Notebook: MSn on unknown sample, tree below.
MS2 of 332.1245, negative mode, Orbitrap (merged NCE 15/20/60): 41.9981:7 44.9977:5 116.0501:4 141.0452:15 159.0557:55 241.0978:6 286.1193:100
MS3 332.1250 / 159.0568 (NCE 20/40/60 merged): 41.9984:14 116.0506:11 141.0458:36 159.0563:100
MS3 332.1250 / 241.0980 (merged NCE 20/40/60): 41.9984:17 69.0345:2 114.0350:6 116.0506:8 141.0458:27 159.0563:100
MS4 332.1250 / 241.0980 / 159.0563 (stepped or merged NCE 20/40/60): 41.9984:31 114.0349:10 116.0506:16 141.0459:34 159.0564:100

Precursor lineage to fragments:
C16H18N3O5-, minus C7H11NO4 gives C9H7N2O-
C16H18N3O5-, minus C2H5NO3 gives C14H13N2O2-, minus C5H6O gives C9H7N2O-
Name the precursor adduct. [M+HCOO]-. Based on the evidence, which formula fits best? C15H17N3O3. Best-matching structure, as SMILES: NC(=O)C1(O)CCN(C(=O)c2cccc3cc[nH]c23)CC1.
